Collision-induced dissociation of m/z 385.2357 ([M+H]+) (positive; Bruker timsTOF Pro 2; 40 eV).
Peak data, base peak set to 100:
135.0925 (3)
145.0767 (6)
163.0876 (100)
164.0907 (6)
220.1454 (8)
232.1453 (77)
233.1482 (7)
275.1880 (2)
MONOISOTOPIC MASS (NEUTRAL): 384.2274
Report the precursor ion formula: C20H29N6O2+
Interpreted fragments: 232.1453 C13H18N3O+, 220.1454 C12H18N3O+, 163.0876 C9H11N2O+, 145.0767 C9H9N2+
What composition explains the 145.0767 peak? C9H9N2+
What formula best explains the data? C20H28N6O2
Calc. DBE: 10
Annotated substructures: amide, tertiary amine, pyrimidine
Structure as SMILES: Cc1ncc(C(=O)N2CCCN(Cc3noc(C4CC4)n3)CC2)c(C(C)C)n1
